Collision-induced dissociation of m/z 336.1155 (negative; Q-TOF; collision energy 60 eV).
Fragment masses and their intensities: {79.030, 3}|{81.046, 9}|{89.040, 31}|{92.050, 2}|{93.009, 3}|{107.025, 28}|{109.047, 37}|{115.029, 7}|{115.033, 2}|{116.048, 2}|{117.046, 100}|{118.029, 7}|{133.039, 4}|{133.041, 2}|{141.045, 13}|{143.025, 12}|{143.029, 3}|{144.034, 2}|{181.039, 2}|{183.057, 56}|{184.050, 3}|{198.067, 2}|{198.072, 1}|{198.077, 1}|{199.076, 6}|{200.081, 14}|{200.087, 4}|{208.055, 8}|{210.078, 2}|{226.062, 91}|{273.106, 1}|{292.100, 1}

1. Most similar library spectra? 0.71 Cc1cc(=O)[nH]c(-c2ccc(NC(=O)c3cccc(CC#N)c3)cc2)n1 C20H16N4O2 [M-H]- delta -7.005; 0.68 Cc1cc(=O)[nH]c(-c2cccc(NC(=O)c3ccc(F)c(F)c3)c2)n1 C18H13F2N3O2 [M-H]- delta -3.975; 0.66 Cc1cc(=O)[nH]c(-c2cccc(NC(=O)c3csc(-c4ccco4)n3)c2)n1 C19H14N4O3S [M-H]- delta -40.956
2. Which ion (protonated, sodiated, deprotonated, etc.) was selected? [M-H]-
3. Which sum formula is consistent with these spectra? C19H16FN3O2
4. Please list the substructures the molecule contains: amide, benzene ring, pyrimidine, aryl fluoride
5. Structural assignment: Cc1cc(=O)[nH]c(-c2ccc(NC(=O)c3cc(F)ccc3C)cc2)n1
6. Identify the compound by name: 5-fluoro-2-methyl-N-[4-(4-methyl-6-oxo-1,6-dihydropyrimidin-2-yl)phenyl]benzamide
